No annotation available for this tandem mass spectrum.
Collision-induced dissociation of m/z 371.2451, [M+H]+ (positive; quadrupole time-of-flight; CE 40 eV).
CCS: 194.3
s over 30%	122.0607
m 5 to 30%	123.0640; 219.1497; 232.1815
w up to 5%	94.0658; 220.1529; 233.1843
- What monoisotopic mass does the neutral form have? 370.2369
- Precursor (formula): C21H31N4O2+
- For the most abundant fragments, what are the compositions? 232.1815 C14H22N3+; 219.1497 C13H19N2O+; 122.0607 C7H8NO+
- Assignment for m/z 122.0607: C7H8NO+
- Precursor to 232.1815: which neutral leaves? C7H9NO2
- What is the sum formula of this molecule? C21H30N4O2
- What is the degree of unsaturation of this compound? 9
- Functional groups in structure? amide, piperidine
- Give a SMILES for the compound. Cc1c(C(=O)N(C)CC2CCCCN2C(=O)c2ccn(C)c2C)ccn1C
